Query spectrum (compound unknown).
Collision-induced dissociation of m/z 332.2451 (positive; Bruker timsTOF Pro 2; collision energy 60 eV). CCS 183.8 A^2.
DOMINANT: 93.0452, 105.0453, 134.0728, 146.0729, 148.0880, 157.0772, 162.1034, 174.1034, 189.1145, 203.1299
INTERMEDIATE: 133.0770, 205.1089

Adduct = [M+H]+
Formula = C18H29N5O
Smiles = CCC1CN(C(=O)c2nc(C)c(C)c(N3CCC(N(C)C)C3)n2)C1
